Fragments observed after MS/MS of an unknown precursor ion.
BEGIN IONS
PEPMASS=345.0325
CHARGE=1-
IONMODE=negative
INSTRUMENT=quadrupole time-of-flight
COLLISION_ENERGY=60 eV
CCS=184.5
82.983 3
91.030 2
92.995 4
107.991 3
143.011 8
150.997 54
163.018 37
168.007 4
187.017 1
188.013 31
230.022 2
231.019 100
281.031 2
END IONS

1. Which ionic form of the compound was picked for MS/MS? [M-H]-
2. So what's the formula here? C14H10F4N2O2S
3. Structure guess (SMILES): c1(C(F)(F)F)cc(C(=O)Nc2nc3c(s2)COCC3)ccc1F
